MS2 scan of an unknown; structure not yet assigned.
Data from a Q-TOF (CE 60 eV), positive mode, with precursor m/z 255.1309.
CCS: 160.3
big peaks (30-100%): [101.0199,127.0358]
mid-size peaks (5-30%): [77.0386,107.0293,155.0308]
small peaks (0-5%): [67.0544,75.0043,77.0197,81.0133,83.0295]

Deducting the [M+H]+ adduct from the precursor gives 255.1309 - 1.0073 = 254.1236 Da.
Formula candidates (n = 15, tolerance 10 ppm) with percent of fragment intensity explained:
C8H14N8O2 -1.4 ppm, 83%
C13H16F2N2O +2.2 ppm, 100%
C9H23N2O2PS +7.2 ppm, 76%
C6H13F3N8 +8.2 ppm, 83%
Flag: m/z 107.0293 has no C8H14N8O2-derived formula; C13H16F2N2O gives C7H4F+.
C13H16F2N2O (+2.2 ppm, RDBE 6) gives the best fit to the product ions.
Breaking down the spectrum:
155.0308 C8H5F2O+, loss of C5H12N2
127.0358 C7H5F2+, loss of C6H12N2O
107.0293 C7H4F+, loss of C6H13FN2O
77.0386 C6H5+, loss of C7H12F2N2O; phenyl
This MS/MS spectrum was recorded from Cc1cc(F)c(C(=O)NCC2CC(N)C2)cc1F, which has the formula C13H16F2N2O.
